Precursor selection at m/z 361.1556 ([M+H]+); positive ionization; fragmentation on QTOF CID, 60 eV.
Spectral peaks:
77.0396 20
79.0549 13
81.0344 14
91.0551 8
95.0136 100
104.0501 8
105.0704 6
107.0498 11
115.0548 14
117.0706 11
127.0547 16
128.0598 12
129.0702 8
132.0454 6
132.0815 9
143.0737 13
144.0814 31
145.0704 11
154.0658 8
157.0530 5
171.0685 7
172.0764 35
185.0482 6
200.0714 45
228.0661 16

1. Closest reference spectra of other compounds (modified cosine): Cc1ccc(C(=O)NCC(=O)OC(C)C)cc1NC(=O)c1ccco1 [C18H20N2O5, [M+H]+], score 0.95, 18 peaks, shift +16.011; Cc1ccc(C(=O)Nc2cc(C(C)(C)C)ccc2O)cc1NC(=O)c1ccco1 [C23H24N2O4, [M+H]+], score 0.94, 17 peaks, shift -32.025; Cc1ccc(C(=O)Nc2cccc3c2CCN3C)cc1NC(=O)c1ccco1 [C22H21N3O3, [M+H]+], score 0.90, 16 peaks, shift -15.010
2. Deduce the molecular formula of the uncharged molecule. C22H20N2O3
3. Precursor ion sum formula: C22H21N2O3+
4. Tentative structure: Cc1ccc(C(=O)Nc2ccc3c(c2)CCC3)cc1NC(=O)c1ccco1
5. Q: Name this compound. N-{5-[(2,3-dihydro-1H-inden-5-yl)carbamoyl]-2-methylphenyl}furan-2-carboxamide
